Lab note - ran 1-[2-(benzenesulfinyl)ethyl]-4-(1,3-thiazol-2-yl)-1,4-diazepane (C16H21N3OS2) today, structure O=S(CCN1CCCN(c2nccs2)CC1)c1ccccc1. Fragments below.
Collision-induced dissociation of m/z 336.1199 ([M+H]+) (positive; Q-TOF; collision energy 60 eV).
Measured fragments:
168.062	16
167.064	47	C8H11N2S+
153.049	100	C7H9N2S+
151.033	15	C7H7N2S+
141.049	36	C6H9N2S+
139.033	78	C6H7N2S+
127.033	52	C5H7N2S+
125.018	14	C5H5N2S+
113.018	88	C4H5N2S+
112.022	10	C5H6NS+
111.002	68	C4H3N2S+
101.018	21	C3H5N2S+
100.022	19	C4H6NS+
86.007	15	C3H4NS+
84.081	21	C5H10N+
82.066	59	C5H8N+
CCS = 172.8
